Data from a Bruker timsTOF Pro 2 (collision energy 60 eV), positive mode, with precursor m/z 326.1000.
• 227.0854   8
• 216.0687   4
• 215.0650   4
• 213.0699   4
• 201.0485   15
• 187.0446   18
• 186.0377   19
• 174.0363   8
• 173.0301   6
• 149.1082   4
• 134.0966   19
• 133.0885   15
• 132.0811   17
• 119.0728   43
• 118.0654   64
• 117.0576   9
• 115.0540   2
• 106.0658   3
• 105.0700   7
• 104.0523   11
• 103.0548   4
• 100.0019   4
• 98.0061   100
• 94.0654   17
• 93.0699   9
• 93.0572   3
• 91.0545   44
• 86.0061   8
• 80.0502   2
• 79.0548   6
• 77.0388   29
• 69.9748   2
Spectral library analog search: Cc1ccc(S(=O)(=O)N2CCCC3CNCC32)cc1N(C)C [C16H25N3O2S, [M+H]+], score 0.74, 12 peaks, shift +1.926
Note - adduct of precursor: [M+H]+
Possible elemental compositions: C8H16ClF4N5O2 (-0.4 ppm), C14H19N3O2S2 (+2.6 ppm), C7H19F3N5O2PS (-6.7 ppm), C14H13F6NO (+8.0 ppm); 62 CHNOPSFCl formulas within 10 ppm
Formula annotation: C14H19N3O2S2
Main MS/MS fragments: 118.0654 C8H8N+; 98.0061 C4H4NS+; 91.0545 C7H7+
What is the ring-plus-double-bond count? 7
Enter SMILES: O=S(=O)(c1ccc(C)c(N(C)C)c1)N(C)Cc1nccs1
